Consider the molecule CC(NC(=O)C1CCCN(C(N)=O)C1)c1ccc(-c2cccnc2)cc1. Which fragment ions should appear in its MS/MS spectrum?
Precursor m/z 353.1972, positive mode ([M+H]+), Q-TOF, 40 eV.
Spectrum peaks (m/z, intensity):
112.0759 (2) <C6H10NO+>
127.0874 (5) <C6H11N2O+>
155.0830 (6) <C7H11N2O2+>
167.0737 (16) <C12H9N+>
182.0974 (100) <C13H12N+>
Ion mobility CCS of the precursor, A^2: 191.1
